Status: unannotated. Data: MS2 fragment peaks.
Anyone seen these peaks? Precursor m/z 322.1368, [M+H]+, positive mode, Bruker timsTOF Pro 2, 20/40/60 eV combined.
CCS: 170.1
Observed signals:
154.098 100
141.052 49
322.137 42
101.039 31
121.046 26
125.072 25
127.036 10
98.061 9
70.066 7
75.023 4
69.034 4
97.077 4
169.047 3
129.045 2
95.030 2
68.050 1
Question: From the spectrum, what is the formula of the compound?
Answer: C16H17F2N3O2
Question: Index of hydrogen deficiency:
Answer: 9
Question: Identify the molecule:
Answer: 3-(2,5-difluorophenyl)-1-[3-(3-methyl-1,2,4-oxadiazol-5-yl)pyrrolidin-1-yl]propan-1-one
Question: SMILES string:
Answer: Cc1noc(C2CCN(C(=O)CCc3cc(F)ccc3F)C2)n1
